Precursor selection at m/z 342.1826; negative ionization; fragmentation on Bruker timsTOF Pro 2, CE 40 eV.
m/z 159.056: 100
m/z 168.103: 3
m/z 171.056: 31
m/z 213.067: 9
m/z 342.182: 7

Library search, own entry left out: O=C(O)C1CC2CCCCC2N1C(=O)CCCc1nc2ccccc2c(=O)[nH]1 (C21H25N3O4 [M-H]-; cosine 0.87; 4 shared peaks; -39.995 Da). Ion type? [M-H]-. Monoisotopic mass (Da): 343.1896. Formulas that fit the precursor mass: C19H25N3O3 (+0.8 ppm), C9H23F2N9O3 (+2.0 ppm), C11H26FN5O6 (+9.2 ppm); 38 CHNOPSFCl formulas within 10 ppm. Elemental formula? C19H25N3O3. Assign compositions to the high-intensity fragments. 213.067 C12H9N2O2-; 171.056 C10H7N2O-; 159.056 C9H7N2O-. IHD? 9. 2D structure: O=C(CCCc1nc2ccccc2c(=O)[nH]1)NCC(O)C1CCCC1. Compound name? N-(2-cyclopentyl-2-hydroxyethyl)-4-(4-oxo-3,4-dihydroquinazolin-2-yl)butanamide.
